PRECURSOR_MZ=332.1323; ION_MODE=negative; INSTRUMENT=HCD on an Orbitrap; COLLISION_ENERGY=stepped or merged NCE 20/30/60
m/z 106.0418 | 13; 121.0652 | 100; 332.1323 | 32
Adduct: [M-H]-
Formula: C18H23NO3S
Groups: aniline nitrogen, sulfonamide, benzene ring
Smiles: CCc1ccc(OCCS(=O)(=O)Nc2cccc(C)c2C)cc1
